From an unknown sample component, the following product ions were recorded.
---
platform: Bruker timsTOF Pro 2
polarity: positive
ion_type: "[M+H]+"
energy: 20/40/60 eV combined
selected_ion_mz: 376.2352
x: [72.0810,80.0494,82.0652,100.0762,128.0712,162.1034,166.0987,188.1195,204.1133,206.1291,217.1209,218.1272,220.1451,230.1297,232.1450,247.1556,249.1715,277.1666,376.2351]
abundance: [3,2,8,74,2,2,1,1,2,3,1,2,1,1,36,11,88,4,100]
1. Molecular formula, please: C19H29N5O3
2. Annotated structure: O1CCN(c2ccnc(C3CCN(C(=O)C4NCCOC4C)CC3)n2)CC1
